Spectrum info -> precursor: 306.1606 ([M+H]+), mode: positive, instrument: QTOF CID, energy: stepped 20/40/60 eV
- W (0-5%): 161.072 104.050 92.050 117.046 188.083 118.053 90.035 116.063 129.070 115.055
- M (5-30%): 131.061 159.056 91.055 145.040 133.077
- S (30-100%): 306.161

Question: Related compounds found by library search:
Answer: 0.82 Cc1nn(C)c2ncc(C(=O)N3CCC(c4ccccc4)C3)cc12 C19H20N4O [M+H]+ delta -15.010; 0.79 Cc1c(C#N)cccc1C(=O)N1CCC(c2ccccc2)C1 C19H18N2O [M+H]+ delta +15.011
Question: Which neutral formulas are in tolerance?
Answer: C19H19N3O (+1.7 ppm), C18H24ClNO (-4.3 ppm), C14H25FNO3P (-7.5 ppm); 23 CHNOPSFCl formulas within 10 ppm
Question: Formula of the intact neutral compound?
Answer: C19H19N3O
Question: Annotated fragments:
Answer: 159.056 C9H7N2O+; 145.040 C8H5N2O+; 133.077 C8H9N2+; 131.061 C8H7N2+; 91.055 C7H7+
Question: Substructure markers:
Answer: 91.055 = benzyl/tropylium
Question: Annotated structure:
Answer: c1nc2cccc(C(=O)N3CCC(c4ccccc4)C3)c2n1C
Question: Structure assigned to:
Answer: 1-methyl-7-(3-phenylpyrrolidine-1-carbonyl)-1H-1,3-benzodiazole
